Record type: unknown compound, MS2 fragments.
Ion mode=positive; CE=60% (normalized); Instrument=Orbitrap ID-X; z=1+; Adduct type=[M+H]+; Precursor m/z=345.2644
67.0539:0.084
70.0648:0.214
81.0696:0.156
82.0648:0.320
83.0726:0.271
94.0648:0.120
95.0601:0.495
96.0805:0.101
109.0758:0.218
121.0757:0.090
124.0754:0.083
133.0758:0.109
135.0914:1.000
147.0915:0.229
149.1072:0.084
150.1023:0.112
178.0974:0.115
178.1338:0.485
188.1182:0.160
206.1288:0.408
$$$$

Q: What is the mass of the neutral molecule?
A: 344.2576
Q: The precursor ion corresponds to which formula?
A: C20H33N4O+
Q: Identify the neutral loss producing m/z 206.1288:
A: C9H17N
Q: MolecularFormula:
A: C20H32N4O
Q: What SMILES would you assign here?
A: CN1CCC(C(=O)NCC2CCC3(CC2)CC3)C(c2ccnn2C)C1
